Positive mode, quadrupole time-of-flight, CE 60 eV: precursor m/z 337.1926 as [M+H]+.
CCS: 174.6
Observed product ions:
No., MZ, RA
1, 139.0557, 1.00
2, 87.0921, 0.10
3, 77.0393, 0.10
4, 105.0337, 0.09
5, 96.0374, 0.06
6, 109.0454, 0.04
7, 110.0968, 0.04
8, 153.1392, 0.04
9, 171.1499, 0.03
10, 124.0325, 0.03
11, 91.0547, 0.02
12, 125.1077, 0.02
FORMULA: C18H25FN2O3
NAME: 2-(3-fluoro-4-methoxyphenyl)-1-[4-(2-hydroxycyclopentyl)piperazin-1-yl]ethan-1-one
SMILES: COc1ccc(CC(=O)N2CCN(C3CCCC3O)CC2)cc1F
